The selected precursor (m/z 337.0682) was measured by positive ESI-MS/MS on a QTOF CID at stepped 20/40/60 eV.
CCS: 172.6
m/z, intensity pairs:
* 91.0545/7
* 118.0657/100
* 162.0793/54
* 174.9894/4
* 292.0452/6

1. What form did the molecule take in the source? [M+H]+
2. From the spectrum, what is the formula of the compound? C15H16N2O3S2
3. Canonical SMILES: CCc1ccc(S(=O)(=O)N2CC(C(N)=O)c3ccccc32)s1
